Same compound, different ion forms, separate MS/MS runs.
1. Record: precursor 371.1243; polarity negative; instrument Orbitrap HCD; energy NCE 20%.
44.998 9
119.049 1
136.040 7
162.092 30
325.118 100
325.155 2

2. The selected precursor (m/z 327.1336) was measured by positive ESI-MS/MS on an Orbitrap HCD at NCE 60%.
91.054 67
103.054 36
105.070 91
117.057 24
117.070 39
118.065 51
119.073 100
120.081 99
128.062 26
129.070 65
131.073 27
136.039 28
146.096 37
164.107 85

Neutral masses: 326.1261 from 371.1243 as [M+HCOO]-, 326.1263 from 327.1336 as [M+H]+.
FORMULA	C18H18N2O4
FRAGMENTS	from the [M+H]+ precursor, 164.107 C10H14NO+, 120.081 C8H10N+, 119.073 C8H9N+, 105.070 C8H9+, 91.054 C7H7+
SMILES	O=C(Nc1ccc2c(c1)OCO2)N1CCOC(c2ccccc2)C1
